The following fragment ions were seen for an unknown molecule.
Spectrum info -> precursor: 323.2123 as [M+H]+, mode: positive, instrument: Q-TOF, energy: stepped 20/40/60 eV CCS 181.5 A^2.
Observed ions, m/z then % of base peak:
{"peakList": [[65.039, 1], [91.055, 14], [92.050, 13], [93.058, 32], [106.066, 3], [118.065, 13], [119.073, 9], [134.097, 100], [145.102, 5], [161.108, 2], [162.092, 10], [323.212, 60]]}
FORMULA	C21H26N2O
SMILES	CCCC(C(=O)NCC1(c2ccccc2)CCC1)c1ccccn1
